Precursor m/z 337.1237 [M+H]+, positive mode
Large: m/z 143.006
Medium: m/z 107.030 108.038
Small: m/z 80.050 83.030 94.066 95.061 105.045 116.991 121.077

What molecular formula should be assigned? C16H18ClFN4O. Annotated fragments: 143.006 C7H5ClF+; 108.038 C7H5F+; 107.030 C7H4F+; 95.061 C5H7N2+. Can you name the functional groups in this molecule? amide, tertiary amine, benzene ring, pyrrolidine, pyrazole, aryl fluoride, aryl chloride. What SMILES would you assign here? Cn1cc(C2CN(Cc3c(F)cccc3Cl)CC2C(N)=O)cn1. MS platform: Bruker timsTOF Pro 2. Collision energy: 60 eV. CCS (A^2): 175.1.
